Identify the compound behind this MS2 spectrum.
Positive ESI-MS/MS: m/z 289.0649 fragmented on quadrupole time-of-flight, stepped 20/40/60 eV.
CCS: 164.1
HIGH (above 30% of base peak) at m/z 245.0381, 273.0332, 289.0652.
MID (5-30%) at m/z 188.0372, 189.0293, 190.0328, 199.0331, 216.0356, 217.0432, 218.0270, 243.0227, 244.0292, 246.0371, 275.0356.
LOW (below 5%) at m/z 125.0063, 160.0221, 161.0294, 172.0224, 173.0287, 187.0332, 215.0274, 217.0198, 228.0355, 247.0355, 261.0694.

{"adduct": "[M+H]+", "formula": "C14H12N2O3S", "smiles": "COc1cc2nc(C=Cc3cocn3)sc2cc1OC"}
